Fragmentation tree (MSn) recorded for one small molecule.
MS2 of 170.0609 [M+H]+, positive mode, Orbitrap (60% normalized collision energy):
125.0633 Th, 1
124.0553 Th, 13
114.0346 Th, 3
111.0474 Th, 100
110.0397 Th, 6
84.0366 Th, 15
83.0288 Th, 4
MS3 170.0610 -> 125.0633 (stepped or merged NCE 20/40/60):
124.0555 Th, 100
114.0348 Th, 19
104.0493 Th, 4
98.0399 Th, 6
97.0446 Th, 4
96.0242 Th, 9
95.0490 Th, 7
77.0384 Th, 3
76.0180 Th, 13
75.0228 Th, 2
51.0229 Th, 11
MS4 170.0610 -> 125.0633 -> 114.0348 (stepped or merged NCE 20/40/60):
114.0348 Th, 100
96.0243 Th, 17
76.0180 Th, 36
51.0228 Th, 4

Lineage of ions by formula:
C8H9FNO2+ -(CHO2)-> C7H8FN+
formula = C8H8FNO2
smiles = O=C(O)CCc1cncc(F)c1
name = 3-(5-fluoropyridin-3-yl)propanoic acid
